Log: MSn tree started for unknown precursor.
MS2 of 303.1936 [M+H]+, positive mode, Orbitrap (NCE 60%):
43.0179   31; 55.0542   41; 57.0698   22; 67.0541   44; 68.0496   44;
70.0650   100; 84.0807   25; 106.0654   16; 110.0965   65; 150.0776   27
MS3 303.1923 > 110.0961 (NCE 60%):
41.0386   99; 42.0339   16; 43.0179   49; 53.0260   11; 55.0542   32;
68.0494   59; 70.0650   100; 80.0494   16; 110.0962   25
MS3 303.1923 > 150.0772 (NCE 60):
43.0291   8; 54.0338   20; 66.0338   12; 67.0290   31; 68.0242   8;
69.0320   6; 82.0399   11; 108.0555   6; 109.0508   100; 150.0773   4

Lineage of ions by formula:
C15H23N6O+ -(C8H11N5O)-> C7H12N+
C15H23N6O+ -(C9H15NO)-> C6H8N5+
{"formula": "C15H22N6O", "smiles": "Cc1cc(NC2CCN(C3CCOCC3)C2)n2ncnc2n1"}
